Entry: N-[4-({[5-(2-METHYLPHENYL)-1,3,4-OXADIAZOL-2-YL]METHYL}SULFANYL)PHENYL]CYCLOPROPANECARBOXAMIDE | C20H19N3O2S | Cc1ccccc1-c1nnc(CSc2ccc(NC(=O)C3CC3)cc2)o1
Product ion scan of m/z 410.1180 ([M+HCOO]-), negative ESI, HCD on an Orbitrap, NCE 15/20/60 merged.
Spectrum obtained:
364.1103 ... 62; 191.0396 ... 91; 150.0007 ... 100; 123.0138 ... 5; 44.9976 ... 7
